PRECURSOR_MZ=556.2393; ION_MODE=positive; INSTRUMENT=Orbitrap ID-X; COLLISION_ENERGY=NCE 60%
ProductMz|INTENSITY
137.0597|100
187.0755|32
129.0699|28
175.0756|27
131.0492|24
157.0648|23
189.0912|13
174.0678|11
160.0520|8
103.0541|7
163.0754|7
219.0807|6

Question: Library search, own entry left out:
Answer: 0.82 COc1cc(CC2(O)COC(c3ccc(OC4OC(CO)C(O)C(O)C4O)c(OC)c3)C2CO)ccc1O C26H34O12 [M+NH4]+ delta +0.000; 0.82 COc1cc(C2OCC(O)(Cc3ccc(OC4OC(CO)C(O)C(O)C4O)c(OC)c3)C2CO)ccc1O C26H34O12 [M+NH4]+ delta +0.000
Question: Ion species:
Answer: [M+NH4]+
Question: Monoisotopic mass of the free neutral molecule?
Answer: 538.2050
Question: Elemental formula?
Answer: C26H34O12
Question: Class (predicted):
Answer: Lignan glycosides
Question: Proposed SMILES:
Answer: COc1cc(C(O)C2COC(c3ccc(OC4OC(CO)C(O)C(O)C4O)c(OC)c3)C2CO)ccc1O
Question: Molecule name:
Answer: challenge-125
Question: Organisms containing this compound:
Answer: Saussurea laniceps
